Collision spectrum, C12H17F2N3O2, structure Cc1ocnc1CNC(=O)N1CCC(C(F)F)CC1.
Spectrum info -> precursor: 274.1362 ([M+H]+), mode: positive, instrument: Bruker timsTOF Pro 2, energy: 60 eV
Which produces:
strong (>30%): 77.0397 79.0555 96.0454 100.0566 [C5H7FN+] 136.0940 [C6H12F2N+]
medium (5-30%): 73.0460 [C4H6F+] 77.0210 [C3H3F2+] 80.0504 94.0656 [C6H8N+] 96.0824 [C6H10N+] 99.0614 [C6H8F+] 116.0879 [C6H11FN+] 120.0622 [C5H8F2N+]
weak (<5%): 69.0354 [C4H5O+] 91.0362 [C4H5F2+]
